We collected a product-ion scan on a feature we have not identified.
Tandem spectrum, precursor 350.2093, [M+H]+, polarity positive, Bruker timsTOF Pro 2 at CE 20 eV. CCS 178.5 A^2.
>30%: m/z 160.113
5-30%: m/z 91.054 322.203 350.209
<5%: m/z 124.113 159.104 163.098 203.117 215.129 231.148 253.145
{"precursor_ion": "C19H24N7+", "formula": "C19H23N7", "smiles": "c1ccc(CN2CCCC2C2CCCN2c2ccc3nnnn3n2)cc1", "name": "1-benzyl-1'-{[1,2,3,4]tetrazolo[1,5-b]pyridazin-6-yl}-2,2'-bipyrrolidine"}
